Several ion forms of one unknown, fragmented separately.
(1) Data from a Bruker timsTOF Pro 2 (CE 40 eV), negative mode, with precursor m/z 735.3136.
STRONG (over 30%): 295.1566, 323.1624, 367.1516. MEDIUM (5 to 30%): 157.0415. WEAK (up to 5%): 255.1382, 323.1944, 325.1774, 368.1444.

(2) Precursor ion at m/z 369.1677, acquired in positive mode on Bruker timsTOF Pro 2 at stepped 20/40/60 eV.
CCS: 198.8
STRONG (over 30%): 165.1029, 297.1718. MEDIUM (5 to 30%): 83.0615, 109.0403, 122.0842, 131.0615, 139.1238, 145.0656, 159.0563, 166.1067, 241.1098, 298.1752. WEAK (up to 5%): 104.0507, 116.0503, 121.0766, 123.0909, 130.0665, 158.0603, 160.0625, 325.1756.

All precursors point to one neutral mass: 368.1604 from 735.3136 as [2M-H]-; 368.1604 from 369.1677 as [M+H]+.
FORMULA: C18H20N6O3
FRAGMENTS: from the [M+H]+ precursor, 165.1029 C9H13N2O+, 139.1238 C8H15N2+, 131.0615 C8H7N2+, 122.0842 C7H10N2+, 83.0615 C4H7N2+
SMILES: Cn1nc(C(C)(C)C)cc1C(=O)Nc1cccc(-n2cc(C(=O)O)nn2)c1
